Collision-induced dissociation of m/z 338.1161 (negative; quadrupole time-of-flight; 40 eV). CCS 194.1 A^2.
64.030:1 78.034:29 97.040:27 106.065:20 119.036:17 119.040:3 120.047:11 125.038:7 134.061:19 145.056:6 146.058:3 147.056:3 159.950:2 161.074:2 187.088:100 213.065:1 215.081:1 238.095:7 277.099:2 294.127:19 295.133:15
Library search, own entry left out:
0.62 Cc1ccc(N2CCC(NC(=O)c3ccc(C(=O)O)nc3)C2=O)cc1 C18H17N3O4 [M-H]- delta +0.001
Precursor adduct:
[M-H]-
Which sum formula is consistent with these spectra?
C18H17N3O4
Key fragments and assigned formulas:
294.127 C17H16N3O2-, 134.061 C8H8NO-, 119.040 C7H5NO-
What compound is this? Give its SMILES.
O=C(NC1CCN(Cc2ccccc2)C1=O)c1ccc(C(=O)O)nc1
